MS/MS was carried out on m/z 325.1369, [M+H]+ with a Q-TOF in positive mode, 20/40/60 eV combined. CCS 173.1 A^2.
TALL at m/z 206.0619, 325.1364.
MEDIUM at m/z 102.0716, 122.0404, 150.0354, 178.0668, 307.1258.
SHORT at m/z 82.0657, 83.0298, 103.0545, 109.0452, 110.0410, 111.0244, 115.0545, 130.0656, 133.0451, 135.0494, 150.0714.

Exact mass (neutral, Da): 324.1285. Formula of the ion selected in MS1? C16H19F2N2O3+. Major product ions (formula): 307.1258 C16H17F2N2O2+, 178.0668 C10H9FNO+, 150.0354 C8H5FNO+, 122.0404 C7H5FN+, 102.0716 C5H9FN+. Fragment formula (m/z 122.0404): C7H5FN+. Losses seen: H2O (water) to 307.1258. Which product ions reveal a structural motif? 109.0452 = fluorobenzyl. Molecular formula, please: C16H18F2N2O3. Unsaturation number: 8. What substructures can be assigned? amide; lactam; alcohol; benzene ring; pyrrolidine; aryl fluoride. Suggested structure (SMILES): O=C1CCCN1c1ccc(F)c(C(=O)N2CC(F)CC2CO)c1.
